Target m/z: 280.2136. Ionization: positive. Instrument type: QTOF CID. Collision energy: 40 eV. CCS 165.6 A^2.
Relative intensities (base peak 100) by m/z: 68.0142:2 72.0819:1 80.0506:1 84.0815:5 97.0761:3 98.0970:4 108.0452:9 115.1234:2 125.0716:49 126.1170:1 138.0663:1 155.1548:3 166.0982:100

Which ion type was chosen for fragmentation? [M+H]+
What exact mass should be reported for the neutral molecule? 279.2059
Any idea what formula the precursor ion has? C14H26N5O+
List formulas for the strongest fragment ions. 166.0982 C8H12N3O+, 98.0970 C6H12N+, 84.0815 C5H10N+
Which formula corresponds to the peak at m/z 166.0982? C8H12N3O+
Going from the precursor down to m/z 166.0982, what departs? C6H14N2
State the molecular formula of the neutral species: C14H25N5O
RDBE: 5
What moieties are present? methoxy, tertiary amine, aniline nitrogen, piperazine, pyrimidine
Title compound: N-[2-(4-ethylpiperazin-1-yl)propyl]-6-methoxypyrimidin-4-amine
Proposed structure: CCN1CCN(C(C)CNc2cc(OC)ncn2)CC1
